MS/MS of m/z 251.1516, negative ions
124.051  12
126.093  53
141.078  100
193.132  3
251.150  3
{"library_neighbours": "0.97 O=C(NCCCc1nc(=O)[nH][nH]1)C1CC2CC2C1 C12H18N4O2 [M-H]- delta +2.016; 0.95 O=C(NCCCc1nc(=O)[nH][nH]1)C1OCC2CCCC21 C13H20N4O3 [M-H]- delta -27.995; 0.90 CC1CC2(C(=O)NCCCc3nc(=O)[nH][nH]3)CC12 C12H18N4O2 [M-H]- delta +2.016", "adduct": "[M-H]-", "candidate_formulas": "C12H20N4O2 (+1.0 ppm), C9H21FN4O3 (-3.5 ppm), C7H21ClN8 (+4.4 ppm), C10H25N2O3P (-5.6 ppm), C11H24O6 (+6.3 ppm); 6 CHNOPSFCl formulas within 10 ppm", "formula": "C12H20N4O2", "groups": "amide", "name": "N-[3-(5-oxo-2,5-dihydro-1H-1,2,4-triazol-3-yl)propyl]cyclohexanecarboxamide", "smiles": "C(=O)(NCCCc1n[nH]c(=O)[nH]1)C1CCCCC1", "instrument": "Bruker timsTOF Pro 2", "collision_energy": "40 eV", "ccs": "160.3"}
